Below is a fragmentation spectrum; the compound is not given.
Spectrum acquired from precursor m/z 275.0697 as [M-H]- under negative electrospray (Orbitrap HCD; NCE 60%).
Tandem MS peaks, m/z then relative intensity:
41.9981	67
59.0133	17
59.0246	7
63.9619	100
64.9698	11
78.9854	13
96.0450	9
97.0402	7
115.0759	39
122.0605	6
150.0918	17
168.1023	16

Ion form [M-H]-; neutral M computed as 275.0697 + 1.0073 = 276.0770.
Mass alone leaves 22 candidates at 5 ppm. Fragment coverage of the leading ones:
C10H19ClF2O2S +2.7 ppm, 58%
C8H18F2N2O2S2 -2.9 ppm, 82%
C10H16N2O5S -3.7 ppm, 100%
The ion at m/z 150.0918 discriminates the candidates: C10H16N2O5S gives C9H12NO-, while C8H18F2N2O2S2 offers no subformula.
Most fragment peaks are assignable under C10H16N2O5S, so it is kept (-3.7 ppm, RDBE 4).
Main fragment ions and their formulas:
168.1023 C9H14NO2-, loss of CHNO3S
150.0918 C9H12NO-, loss of CH3NO4S
115.0759 C6H11O2-, loss of C4H4N2O3S
78.9854 CH3O2S-, loss of C9H12N2O3
63.9619 O2S-, loss of C10H15N2O3
59.0133 C2H3O2-, loss of C8H12N2O3S; acetate or sugar cross-ring ion
41.9981 CNO-, loss of C9H15NO4S; cyanate
Everything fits Biotin sulfone, C10H16N2O5S, SMILES C1(=O)NC2CS(=O)(=O)C(CCCCC(=O)O)C2N1.
What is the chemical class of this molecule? Organoheterocyclic compounds > Biotin and derivatives
